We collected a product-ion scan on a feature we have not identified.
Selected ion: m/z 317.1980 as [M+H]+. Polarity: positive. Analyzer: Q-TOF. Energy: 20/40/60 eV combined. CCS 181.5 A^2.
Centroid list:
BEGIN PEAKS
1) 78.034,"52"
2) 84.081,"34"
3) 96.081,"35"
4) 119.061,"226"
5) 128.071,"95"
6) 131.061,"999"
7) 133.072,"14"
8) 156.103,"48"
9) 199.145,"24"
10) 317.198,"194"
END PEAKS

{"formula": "C17H24N4O2", "groups": "tertiary amine; carbamate; pyridine; piperidine; imidazole", "smiles": "CCOC(=O)N(C)C1CCN(Cc2cnc3ccccn23)CC1"}
